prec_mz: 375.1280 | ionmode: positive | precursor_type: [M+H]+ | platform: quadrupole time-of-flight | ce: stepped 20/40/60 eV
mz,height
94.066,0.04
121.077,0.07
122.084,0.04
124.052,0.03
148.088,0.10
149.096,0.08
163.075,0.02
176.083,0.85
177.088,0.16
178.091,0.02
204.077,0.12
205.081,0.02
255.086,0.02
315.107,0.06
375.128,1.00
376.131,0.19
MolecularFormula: C15H17F3N4O4
Inferred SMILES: n12[nH]c(=O)cc1nc(C)c(CC(=O)NC(CC(F)(F)F)C(=O)OC)c2C
